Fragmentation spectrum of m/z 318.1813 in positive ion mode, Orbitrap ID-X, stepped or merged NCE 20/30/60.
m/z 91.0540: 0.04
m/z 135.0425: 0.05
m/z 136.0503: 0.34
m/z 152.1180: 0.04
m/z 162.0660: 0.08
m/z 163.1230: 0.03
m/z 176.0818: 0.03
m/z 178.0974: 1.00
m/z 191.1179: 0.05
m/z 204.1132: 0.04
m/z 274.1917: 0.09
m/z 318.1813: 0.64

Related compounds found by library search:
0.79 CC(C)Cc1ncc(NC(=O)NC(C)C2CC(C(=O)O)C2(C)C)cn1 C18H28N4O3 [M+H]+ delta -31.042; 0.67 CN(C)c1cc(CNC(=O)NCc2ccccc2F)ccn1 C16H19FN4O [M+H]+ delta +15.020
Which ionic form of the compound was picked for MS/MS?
[M+H]+
Which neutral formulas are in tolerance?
C17H23N3O3 (+0.3 ppm), C13H27F3NO2P (+2.8 ppm), C11H24N7O2P (+3.5 ppm); 13 CHNOPSFCl formulas within 5 ppm
Write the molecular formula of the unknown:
C17H23N3O3
Substructures:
carboxylic acid, amide, pyrimidine
Report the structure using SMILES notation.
CC(C)Cc1ncc(NC(=O)C2(C(=O)O)CC3(CCC3)C2)cn1
